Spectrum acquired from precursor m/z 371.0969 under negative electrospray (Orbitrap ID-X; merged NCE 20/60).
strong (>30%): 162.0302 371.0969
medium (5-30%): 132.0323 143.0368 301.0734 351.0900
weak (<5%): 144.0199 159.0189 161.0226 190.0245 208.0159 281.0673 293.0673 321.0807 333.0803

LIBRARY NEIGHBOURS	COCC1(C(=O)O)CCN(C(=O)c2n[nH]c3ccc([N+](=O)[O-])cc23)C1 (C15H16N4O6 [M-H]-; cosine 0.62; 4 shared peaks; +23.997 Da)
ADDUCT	[M-H]-
FORMULA	C15H15F3N4O4
FRAGMENTS	301.0734 C14H10FN4O3-; 162.0302 C7H4N3O2-; 132.0323 C7H4N2O-
SMILES	C1CC(C(F)(F)F)C(CO)CN1C(=O)c1n[nH]c2ccc([N+](=O)[O-])cc12
NAME	[1-(5-nitro-1H-indazole-3-carbonyl)-4-(trifluoromethyl)piperidin-3-yl]methanol
